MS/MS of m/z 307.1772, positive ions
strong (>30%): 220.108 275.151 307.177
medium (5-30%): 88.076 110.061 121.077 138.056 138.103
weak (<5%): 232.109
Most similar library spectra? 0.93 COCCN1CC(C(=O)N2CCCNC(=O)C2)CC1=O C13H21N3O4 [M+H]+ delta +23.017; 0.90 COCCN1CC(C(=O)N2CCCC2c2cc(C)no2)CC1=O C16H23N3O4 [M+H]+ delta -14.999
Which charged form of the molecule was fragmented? [M+H]+
Candidate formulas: C15H22N4O3 (+2.4 ppm), C13H27N2O4P (-3.0 ppm), C13H24F2N4S (+3.1 ppm), C15H22F4N2 (-6.5 ppm), C12H26N4O3S (-8.6 ppm); 15 CHNOPSFCl formulas within 10 ppm
Formula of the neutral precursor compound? C15H22N4O3
Which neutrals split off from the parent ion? CH4O (methanol) to 275.151
Give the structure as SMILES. COCCN1CC(C(=O)N2CC(n3cc(C)cn3)C2)CC1=O
Molecule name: 1-(2-methoxyethyl)-4-[3-(4-methyl-1H-pyrazol-1-yl)azetidine-1-carbonyl]pyrrolidin-2-one
Instrument: Bruker timsTOF Pro 2
Collision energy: 20 eV
Collision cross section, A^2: 173.5
